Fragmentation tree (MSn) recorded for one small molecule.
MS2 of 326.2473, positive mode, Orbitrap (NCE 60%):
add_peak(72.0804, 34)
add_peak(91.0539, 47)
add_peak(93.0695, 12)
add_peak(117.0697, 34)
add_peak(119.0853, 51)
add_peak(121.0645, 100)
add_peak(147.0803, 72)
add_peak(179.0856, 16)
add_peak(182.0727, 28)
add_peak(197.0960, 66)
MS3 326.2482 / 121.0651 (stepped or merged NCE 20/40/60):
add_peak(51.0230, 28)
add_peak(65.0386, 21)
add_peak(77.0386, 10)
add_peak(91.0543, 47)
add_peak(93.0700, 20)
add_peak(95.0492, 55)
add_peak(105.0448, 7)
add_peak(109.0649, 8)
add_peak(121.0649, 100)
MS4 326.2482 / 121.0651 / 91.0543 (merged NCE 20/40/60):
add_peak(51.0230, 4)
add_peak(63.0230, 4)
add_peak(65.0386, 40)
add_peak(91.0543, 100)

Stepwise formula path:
C22H32NO+, minus C14H23N gives C8H9O+, minus CH2O gives C7H7+
{"adduct": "[M+H]+", "formula": "C22H31NO", "name": "tolterodine", "smiles": "Cc1ccc(O)c(C(CCN(C(C)C)C(C)C)c2ccccc2)c1"}
